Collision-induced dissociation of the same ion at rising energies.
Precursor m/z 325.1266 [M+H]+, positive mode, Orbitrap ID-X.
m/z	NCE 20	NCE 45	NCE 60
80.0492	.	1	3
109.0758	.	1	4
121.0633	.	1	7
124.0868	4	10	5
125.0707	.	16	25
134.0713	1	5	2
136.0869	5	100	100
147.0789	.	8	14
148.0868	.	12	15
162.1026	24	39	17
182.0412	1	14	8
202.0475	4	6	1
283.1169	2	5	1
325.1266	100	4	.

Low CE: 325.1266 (C15H16F3N4O+) most intense. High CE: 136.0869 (C7H10N3+) most intense.
fragments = 182.0412 C9H6F2NO+, 162.1026 C9H12N3+, 148.0868 C8H10N3+, 147.0789 C8H9N3+, 136.0869 C7H10N3+
formula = C15H15F3N4O
smiles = CCc1cnc(N2CC(Oc3ccnc(C(F)(F)F)c3)C2)nc1
